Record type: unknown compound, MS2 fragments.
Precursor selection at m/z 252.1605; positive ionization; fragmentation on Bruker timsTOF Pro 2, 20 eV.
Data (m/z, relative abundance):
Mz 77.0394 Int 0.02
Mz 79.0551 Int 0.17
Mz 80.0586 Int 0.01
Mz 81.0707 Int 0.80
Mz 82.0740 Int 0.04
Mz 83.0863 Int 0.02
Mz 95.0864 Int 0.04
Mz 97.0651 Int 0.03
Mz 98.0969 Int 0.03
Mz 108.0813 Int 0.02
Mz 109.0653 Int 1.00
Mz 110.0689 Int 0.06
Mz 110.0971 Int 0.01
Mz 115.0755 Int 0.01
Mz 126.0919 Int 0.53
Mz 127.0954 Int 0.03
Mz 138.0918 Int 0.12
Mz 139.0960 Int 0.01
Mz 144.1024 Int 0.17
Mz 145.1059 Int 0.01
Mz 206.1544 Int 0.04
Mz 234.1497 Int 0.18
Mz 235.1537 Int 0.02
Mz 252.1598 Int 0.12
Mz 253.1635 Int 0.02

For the [M+H]+ case the neutral comes to 252.1605 - 1.0073 = 251.1532 Da.
There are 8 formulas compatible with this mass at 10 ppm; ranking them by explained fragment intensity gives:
C14H21NO3 +4.3 ppm, 89%
C8H22N5O2P +8.4 ppm, 60%
C7H21N7OS +1.6 ppm, 48%
With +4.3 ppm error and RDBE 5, C14H21NO3 fits the fragments better than the alternatives.
Main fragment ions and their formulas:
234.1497 C14H20NO2+, loss of water (H2O)
206.1544 C13H20NO+, loss of formic acid (or H2O + CO) (CH2O2)
144.1024 C7H14NO2+, loss of C7H8O
138.0918 C8H12NO+, loss of C6H10O2
126.0919 C7H12NO+, loss of C7H10O2
109.0653 C7H9O+, loss of C7H13NO2
95.0864 C7H11+, loss of C7H11NO3
81.0707 C6H9+, loss of C8H13NO3
79.0551 C6H7+, loss of C8H15NO3
Structure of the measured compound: 2-(cyclopropylmethyl)-3-({spiro[2.3]hexan-5-yl}formamido)propanoic acid, C14H21NO3, C1CC12CC(C(=O)NCC(CC1CC1)C(=O)O)C2.
